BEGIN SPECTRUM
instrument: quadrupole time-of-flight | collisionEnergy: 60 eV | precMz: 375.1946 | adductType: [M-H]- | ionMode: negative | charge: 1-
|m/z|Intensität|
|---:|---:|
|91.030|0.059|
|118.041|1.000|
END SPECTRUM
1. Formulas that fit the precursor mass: C21H24N6O (+1.9 ppm), C25H28O3 (-5.2 ppm), C23H33ClS (+7.2 ppm), C10H30ClFN10S (-7.8 ppm); 57 CHNOPSFCl formulas within 10 ppm
2. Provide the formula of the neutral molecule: C21H24N6O
3. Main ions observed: 118.041 C6H4N3-, 91.030 C5H3N2-
4. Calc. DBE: 13
5. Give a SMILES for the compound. CN(C)CCn1cc(C(=O)NCCNc2ncccc2C#N)c2ccccc21
6. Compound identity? N-{2-[(3-cyanopyridin-2-yl)amino]ethyl}-1-[2-(dimethylamino)ethyl]-1H-indole-3-carboxamide
